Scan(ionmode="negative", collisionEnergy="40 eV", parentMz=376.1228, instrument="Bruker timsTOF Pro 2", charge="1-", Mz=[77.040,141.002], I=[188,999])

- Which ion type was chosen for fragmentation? [M+HCOO]-
- Neutral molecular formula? C18H21NO3S
- The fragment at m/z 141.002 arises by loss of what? C13H17NO3
- Inferred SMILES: CC(C)CNC(=O)c1ccccc1CS(=O)(=O)c1ccccc1
